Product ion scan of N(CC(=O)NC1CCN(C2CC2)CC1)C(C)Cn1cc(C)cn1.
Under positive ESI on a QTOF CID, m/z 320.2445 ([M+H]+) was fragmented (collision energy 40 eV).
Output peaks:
m/z:70.0652; ab:27 | m/z:82.0653; ab:5 | m/z:83.0610; ab:5 | m/z:84.0805; ab:5 | m/z:96.0810; ab:16 | m/z:122.0968; ab:18 | m/z:123.0920; ab:16 | m/z:124.1126; ab:100 | m/z:141.1387; ab:6 | m/z:152.1189; ab:38 | m/z:167.1192; ab:16 | m/z:238.1922; ab:5
CCS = 178.3
